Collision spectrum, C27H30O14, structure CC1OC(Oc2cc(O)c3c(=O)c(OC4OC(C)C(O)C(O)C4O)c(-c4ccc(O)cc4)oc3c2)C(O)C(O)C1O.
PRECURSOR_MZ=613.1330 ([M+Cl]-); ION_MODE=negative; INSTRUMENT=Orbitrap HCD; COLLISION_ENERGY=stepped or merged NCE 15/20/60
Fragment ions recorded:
169.066: 2.5; 189.056: 2.2; 213.056: 3.0; 255.029: 15.9 (C14H7O5-); 257.045: 3.9 (C14H9O5-); 283.024: 91.4 (C15H7O6-); 284.032: 4.7 (C15H8O6-); 285.040: 78.0 (C15H9O6-); 431.097: 9.1; 577.154: 100.0 (C27H29O14-)
